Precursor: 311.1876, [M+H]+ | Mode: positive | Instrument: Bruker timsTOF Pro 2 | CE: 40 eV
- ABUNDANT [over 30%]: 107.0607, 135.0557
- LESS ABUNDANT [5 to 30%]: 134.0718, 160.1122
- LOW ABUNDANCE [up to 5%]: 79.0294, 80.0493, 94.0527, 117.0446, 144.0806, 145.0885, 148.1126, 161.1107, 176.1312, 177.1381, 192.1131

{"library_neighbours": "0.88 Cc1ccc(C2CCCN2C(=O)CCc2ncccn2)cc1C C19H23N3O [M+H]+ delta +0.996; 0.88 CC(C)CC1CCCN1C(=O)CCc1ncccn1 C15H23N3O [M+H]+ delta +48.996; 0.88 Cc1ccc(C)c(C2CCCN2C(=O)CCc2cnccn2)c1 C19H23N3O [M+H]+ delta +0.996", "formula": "C18H22N4O", "fragments": "160.1122 C11H14N+; 145.0885 C10H11N+; 135.0557 C7H7N2O+; 134.0718 C7H8N3+; 107.0607 C6H7N2+", "rdbe": "10", "smiles": "n1cccnc1CCC(=O)N1Cc2ccccc2N(C)CC1C", "name": "1-(1,3-dimethyl-2,3,4,5-tetrahydro-1H-1,4-benzodiazepin-4-yl)-3-(pyrimidin-2-yl)propan-1-one"}
